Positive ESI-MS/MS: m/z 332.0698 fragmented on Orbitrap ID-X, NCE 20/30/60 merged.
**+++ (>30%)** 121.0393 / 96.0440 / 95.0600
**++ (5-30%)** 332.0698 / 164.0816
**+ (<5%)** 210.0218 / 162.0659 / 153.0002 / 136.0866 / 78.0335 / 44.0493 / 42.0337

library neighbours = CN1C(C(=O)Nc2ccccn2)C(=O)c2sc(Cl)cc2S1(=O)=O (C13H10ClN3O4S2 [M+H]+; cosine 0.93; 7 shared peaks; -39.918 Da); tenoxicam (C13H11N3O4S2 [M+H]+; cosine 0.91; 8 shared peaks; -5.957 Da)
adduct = [M+H]+
neutral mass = 331.0627
formula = C15H13N3O4S
precursor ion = C15H14N3O4S+
fragments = 164.0816 C8H10N3O+; 121.0393 C6H5N2O+; 95.0600 C5H7N2+
class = Benzothiazines
groups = amide; sulfonamide; benzene ring; pyridine
name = piroxicam
smiles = C(=O)(Nc1ccccn1)C1=C(O)c2ccccc2S(=O)(=O)N1C
